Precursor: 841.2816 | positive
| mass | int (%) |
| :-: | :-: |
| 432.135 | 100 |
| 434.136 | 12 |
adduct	[2M+Na]+
formula	C22H23N3O3S
precursor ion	C44H46N6NaO6S2+
instrument	Bruker timsTOF Pro 2
collision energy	20 eV
ccs	275.6
